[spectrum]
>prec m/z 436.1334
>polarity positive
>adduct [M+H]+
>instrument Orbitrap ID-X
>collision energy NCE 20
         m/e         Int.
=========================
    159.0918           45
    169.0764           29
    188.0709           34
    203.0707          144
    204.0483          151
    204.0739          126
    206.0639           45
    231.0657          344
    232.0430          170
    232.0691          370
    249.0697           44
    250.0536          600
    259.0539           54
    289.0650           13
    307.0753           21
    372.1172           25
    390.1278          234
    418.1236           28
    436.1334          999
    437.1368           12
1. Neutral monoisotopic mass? 435.1253
2. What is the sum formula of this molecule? C23H21N3O4S
3. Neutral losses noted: CH2O2 (formic acid (or H2O + CO)) to 390.1278
4. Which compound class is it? Organic acids and derivatives > Carboxylic acids and derivatives
5. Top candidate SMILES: COc1ccccc1-c1nc(CC(=O)NC(Cc2c[nH]c3ccccc23)C(=O)O)cs1
